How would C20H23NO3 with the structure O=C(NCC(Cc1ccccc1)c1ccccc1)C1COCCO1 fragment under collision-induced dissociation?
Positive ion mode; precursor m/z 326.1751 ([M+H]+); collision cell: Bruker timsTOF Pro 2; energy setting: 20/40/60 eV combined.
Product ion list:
Peak m/z	norm. int.
91.054	100
326.176	47
117.070	46
87.044	16
212.144	12
115.055	5
132.066	5
Collision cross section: 178.6
